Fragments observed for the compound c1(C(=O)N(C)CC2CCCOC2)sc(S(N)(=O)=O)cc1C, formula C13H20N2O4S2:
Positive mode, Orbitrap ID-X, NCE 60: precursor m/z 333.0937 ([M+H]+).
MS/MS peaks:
strong [>30%]: 122.9898	186.9518	203.9784
medium [5-30%]: 70.9948	94.9948	157.9490	158.9568	168.9411
